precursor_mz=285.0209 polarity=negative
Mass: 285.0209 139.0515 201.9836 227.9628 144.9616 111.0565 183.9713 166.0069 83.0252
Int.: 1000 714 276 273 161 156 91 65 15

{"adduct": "[M-H]-", "formula": "C12H12Cl2N2O2", "fragments": "227.9628 C9H4Cl2NO2-; 201.9836 C8H6Cl2NO-; 144.9616 C6H3Cl2-; 139.0515 C6H7N2O2-; 111.0565 C5H7N2O-", "smiles": "O=C(CNC(=O)c1ccc(Cl)c(Cl)c1)NC1CC1", "instrument": "Bruker timsTOF Pro 2", "collision_energy": "stepped 20/40/60 eV", "ccs": "165.0"}
